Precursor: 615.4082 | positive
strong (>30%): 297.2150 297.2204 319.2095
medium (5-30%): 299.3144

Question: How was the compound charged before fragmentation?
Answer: [2M+Na]+
Question: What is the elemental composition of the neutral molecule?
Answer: C16H28N2O3
Question: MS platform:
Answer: Bruker timsTOF Pro 2
Question: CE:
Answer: 40 eV
Question: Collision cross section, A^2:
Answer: 235.6
